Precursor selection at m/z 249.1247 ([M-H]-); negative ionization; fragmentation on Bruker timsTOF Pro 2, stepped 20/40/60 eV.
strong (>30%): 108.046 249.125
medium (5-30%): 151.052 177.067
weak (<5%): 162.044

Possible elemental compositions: C13H18N2O3 (+0.9 ppm), C7H19N6O2P (+5.1 ppm), C11H23O4P (-5.7 ppm); 10 CHNOPSFCl formulas within 10 ppm. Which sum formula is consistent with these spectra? C13H18N2O3. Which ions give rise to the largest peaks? 177.067 C9H9N2O2-, 151.052 C7H7N2O2-, 108.046 C6H6NO-. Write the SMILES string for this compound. Cc1cc(O)nc(C(=O)NC2CC(O)C2(C)C)c1.
